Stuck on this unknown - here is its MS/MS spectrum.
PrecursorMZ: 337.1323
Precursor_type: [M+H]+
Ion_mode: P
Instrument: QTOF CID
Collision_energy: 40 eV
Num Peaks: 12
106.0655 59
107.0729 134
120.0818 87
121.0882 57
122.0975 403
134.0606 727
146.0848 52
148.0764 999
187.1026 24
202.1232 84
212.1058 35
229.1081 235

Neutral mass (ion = [M+H]+): 337.1323 - 1.0073 = 336.1250 Da.
Elemental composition C15H20N4O3S (-1.7 ppm, RDBE 8), picked from 66 formulas within 10 ppm.
How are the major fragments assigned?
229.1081 C12H13N4O+, loss of C3H8O2S
148.0764 C9H10NO+, loss of C6H11N3O2S
134.0606 C8H8NO+, loss of C7H13N3O2S
122.0975 C8H12N+, loss of C7H9N3O3S
120.0818 C8H10N+, loss of C7H11N3O3S
107.0729 C7H9N+, loss of C8H12N3O3S
106.0655 C7H8N+, loss of C8H13N3O3S
The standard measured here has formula C15H20N4O3S and structure CN(C)c1ccc(C(=O)Nc2ccn(CCS(C)(=O)=O)n2)cc1.
